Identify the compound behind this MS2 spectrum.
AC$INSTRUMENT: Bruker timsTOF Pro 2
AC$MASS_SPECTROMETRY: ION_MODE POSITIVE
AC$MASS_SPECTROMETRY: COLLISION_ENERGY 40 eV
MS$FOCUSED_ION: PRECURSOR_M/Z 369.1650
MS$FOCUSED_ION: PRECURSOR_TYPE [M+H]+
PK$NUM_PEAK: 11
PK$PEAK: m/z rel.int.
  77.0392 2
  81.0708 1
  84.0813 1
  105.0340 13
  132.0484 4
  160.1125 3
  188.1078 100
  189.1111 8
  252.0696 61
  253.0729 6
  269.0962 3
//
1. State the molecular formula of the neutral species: C18H25FN2O3S
2. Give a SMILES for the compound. O=C(NC1CCCCC1F)c1ccc(S(=O)(=O)N2CCCCC2)cc1
3. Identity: rac-N-[(1R,2R)-2-fluorocyclohexyl]-4-(piperidine-1-sulfonyl)benzamide
